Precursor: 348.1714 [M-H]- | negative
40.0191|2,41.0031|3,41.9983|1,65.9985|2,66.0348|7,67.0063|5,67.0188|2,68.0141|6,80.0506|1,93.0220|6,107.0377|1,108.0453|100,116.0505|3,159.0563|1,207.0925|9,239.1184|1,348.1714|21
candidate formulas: C18H27ClF3N (+0.8 ppm), C21H23N3O2 (-1.0 ppm), C13H25ClFN7O (-1.8 ppm), C16H23F4N3O (+2.7 ppm), C10H25F2N5O6 (+4.0 ppm); 19 CHNOPSFCl formulas within 5 ppm
formula: C21H23N3O2
smiles: Cc1cc(OCC2CCN(C(=O)c3cc4ccccc4[nH]3)CC2)ccn1
instrument: Orbitrap ID-X, MSn scans merged into one pseudo-MS2
collision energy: NCE 20/40/45/60 merged
